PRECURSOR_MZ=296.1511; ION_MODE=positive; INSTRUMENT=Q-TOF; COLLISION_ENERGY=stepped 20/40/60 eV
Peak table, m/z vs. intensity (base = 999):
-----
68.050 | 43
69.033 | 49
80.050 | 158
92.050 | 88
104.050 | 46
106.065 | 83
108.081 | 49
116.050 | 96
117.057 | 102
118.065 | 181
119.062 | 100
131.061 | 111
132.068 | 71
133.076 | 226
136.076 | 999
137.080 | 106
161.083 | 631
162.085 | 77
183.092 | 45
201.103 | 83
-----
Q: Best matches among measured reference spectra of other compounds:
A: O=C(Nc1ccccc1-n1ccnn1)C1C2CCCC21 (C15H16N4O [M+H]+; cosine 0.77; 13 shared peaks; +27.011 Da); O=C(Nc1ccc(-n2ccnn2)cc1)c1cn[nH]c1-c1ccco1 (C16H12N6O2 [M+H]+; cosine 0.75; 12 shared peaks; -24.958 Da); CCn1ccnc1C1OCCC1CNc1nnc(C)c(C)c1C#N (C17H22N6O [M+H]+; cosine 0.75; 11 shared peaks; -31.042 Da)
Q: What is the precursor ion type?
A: [M+H]+
Q: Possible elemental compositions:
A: C16H17N5O (+1.7 ppm), C8H18F5N5O (+2.3 ppm), C12H25NO5S (-5.2 ppm), C15H21NO5 (+6.3 ppm); 20 CHNOPSFCl formulas within 10 ppm
Q: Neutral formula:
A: C16H17N5O
Q: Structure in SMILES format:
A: c1ccn(CCCC(=O)Nc2ccccc2-n2ccnn2)c1
